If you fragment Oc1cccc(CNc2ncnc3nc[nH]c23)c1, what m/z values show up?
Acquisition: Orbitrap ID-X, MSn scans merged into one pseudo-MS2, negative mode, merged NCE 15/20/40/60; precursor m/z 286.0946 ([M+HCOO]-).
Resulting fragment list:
large (above 30% of base peak): 133.0392, 134.0470, 240.0883
medium (5-30%): 132.0314
small (below 5%): 106.0283, 107.0361
